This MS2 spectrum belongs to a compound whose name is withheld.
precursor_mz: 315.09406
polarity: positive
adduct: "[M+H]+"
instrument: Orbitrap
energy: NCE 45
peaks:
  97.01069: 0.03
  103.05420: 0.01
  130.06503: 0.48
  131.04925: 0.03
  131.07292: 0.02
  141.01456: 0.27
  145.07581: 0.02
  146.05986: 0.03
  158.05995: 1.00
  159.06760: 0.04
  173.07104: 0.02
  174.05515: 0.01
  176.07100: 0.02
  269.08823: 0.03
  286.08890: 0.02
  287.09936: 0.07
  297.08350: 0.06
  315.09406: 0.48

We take [M+H]+, so the intact neutral weighs 315.09406 - 1.0073 = 314.0868 Da.
Of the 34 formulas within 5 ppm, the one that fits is C17H12F2N2O2 (+0.3 ppm, RDBE 12).
How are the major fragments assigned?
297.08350 C17H11F2N2O+, loss of water (H2O)
287.09936 C16H13F2N2O+, loss of carbon monoxide (CO)
159.06760 C10H9NO+, loss of C7H4F2NO
158.05995 C10H8NO+, loss of C7H5F2NO
146.05986 C9H8NO+, loss of C8H5F2NO
141.01456 C7H3F2O+, loss of C10H10N2O
130.06503 C9H8N+, loss of C8H5F2NO2
Substructure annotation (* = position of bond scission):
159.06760 *Cc1ccc(-c2ccoc2)nc1
158.05995 *Cc1ccc(-c2ccoc2)nc1
146.05986 *c1ccc(-c2ccoc2)nc1
141.01456 *C(=O)c1c(F)cccc1F
Best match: O=C(NCc1ccc(-c2ccoc2)nc1)c1c(F)cccc1F [C17H12F2N2O2]
Positional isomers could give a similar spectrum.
